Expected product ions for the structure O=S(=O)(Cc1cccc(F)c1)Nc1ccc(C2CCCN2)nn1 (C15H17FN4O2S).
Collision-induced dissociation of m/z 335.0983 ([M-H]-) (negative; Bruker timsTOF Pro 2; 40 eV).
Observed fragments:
335.0983:15[C15H16FN4O2S-] 180.0390:6 170.9910:7 163.0989:100[C8H11N4-] 139.0189:14 134.0838:12[C8H10N2-] 131.0618:14[C8H7N2-] 131.0589:9 95.0308:25[C6H4F-] 94.0399:13[C4H4N3-] 93.0444:2[C5H5N2-] 92.0505:36 63.9623:46[O2S-]
CCS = 179.1
